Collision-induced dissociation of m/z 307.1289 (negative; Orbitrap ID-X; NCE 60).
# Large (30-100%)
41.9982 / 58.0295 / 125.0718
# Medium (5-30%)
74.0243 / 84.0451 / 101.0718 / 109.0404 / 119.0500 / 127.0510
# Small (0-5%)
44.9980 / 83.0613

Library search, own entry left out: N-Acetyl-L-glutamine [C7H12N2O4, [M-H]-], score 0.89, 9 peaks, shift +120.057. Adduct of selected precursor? [M-H]-. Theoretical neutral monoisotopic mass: 308.1372. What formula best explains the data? C15H20N2O5. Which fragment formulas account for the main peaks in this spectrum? 125.0718 C6H9N2O-; 58.0295 C2H4NO-; 41.9982 CNO-. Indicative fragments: 41.9982 = cyanate. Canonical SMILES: CC(=O)NC(CCC(=O)O)C(=O)NCCc1ccc(O)cc1.
